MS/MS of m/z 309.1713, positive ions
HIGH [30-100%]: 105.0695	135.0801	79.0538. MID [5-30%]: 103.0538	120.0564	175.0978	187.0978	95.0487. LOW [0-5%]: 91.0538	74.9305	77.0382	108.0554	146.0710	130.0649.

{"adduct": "[M+H]+", "formula": "C18H20N4O", "diagnostic_ions": "91.0538 = benzyl/tropylium", "rdbe": "11", "smiles": "COc1cccc(CCNc2nccn3nc(C4CC4)cc23)c1", "instrument": "Orbitrap ID-X", "collision_energy": "NCE 60%"}
